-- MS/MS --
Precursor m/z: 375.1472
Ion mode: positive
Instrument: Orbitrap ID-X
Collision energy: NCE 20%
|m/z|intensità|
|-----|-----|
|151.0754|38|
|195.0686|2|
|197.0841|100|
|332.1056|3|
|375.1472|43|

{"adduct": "[M+H]+", "formula": "C20H23ClN2O3", "groups": "amide; methoxy; aniline nitrogen; benzene ring; piperazine; aryl chloride", "smiles": "COc1ccc(CC(=O)N2CCN(c3ccc(Cl)cc3)CC2)cc1OC"}
